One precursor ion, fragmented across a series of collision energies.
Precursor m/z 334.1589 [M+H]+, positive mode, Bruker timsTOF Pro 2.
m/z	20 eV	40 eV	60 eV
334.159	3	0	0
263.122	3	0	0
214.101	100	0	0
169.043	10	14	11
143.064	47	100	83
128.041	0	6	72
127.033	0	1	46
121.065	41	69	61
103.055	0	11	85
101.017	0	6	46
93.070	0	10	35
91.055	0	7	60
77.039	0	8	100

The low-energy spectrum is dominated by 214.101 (C9H16N3OS+), the high-energy spectrum by 77.039 (C6H5+).
Based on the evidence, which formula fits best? C17H23N3O2S
Which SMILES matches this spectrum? CCN(C(=O)Nc1ncc(C(C)C)s1)C(C)c1cccc(O)c1
